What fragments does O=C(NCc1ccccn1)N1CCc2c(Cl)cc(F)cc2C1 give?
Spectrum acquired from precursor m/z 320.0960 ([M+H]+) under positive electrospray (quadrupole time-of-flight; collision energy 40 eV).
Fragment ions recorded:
Abundant (30-100%)	92.050 [C6H6N+] / 135.056 [C7H7N2O+]
Less abundant (5-30%)	134.053 [C9H7F+] / 169.022 [C9H7ClF+] / 177.059 / 186.048 [C9H10ClFN+]
Low abundance (0-5%)	133.045 [C9H6F+] / 65.039
